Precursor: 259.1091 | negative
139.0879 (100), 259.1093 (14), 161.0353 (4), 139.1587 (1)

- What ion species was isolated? [M-H]-
- Possible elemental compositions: C14H16N2O3 (+1.1 ppm), C9H17ClN6O (+4.4 ppm), C14H19ClF2 (+7.8 ppm); 18 CHNOPSFCl formulas within 10 ppm
- Neutral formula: C14H16N2O3
- Inferred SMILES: CC(C)(C)Cc1nc(-c2cccc(C(=O)O)c2)no1
- Which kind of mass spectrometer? Bruker timsTOF Pro 2
- Energy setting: stepped 20/40/60 eV
- CCS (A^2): 174.3
